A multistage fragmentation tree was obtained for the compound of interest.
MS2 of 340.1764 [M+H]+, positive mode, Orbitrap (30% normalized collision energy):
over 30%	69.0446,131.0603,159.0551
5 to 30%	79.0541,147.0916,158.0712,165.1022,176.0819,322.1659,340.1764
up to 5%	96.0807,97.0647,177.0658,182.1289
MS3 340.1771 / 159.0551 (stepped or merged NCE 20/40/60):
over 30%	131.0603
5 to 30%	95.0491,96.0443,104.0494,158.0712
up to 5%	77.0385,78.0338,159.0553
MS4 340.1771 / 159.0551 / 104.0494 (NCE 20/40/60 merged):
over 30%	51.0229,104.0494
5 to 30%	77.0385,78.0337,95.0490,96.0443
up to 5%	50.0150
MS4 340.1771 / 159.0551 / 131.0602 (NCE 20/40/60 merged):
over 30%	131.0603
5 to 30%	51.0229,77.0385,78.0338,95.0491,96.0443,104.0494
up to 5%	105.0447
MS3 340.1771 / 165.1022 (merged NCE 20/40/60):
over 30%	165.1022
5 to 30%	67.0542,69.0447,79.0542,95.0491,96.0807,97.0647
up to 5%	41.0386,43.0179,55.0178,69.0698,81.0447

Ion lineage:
C18H22N5O2+, minus C9H15N3O gives C9H7N2O+, minus C2HNO gives C7H6N+
C18H22N5O2+, minus C9H15N3O gives C9H7N2O+, minus CO gives C8H7N2+
C18H22N5O2+, minus C9H9N3O gives C9H13N2O+
Composition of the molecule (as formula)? C18H21N5O2. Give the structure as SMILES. O=C(Cc1c[nH]c2cccnc12)NC1CC(Cn2cccn2)CC1O.
